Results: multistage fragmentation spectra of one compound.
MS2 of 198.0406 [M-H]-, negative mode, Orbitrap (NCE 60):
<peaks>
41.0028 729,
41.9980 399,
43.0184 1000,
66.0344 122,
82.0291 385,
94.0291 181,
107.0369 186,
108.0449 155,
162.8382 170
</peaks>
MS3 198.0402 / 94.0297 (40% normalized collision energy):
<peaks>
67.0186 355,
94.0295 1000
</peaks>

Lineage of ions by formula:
C8H8NO5-, minus C3H4O4 gives C5H4NO-
Formula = C8H9NO5
Class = Organic acids and derivatives > Carboxylic acids and derivatives > Amino acids, peptides, and analogues
Name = Clavulanic acid
Smiles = O=C(O)C1C(=CCO)OC2CC(=O)N21
Main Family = Streptomycetaceae
